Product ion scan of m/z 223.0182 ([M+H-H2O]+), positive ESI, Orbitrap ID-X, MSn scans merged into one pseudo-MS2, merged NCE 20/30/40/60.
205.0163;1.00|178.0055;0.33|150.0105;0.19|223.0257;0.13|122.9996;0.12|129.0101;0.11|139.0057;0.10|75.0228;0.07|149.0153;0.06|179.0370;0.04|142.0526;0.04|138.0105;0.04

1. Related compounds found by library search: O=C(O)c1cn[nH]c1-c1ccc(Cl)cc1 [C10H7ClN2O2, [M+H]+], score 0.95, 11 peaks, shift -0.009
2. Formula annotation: C9H8N2O4S
3. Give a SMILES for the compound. CS(=O)(=O)c1nc(C(=O)O)c2ccccn12
4. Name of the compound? 3-methanesulfonylimidazo[1,5-a]pyridine-1-carboxylic acid
